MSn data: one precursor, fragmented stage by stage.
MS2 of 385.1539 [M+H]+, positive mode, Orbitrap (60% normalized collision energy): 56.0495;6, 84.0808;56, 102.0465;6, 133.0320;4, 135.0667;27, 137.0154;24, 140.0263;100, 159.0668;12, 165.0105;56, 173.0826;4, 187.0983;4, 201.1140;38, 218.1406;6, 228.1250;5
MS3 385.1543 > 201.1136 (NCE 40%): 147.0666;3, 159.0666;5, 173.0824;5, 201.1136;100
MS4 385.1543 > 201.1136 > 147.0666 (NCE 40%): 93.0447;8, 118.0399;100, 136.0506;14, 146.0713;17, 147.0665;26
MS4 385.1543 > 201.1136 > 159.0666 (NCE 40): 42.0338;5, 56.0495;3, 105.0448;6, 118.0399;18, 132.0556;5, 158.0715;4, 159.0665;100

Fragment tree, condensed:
C19H22ClN6O+ -(C8H9ClN2O)-> C11H13N4+ -(C4H6)-> C7H7N4+
C19H22ClN6O+ -(C8H9ClN2O)-> C11H13N4+ -(C3H6)-> C8H7N4+
{"formula": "C19H21ClN6O", "smiles": "O=C(CNc1cccc(Cl)c1)NC1CCCN(c2ncnc3[nH]ccc23)C1", "name": "BTK IN-1"}
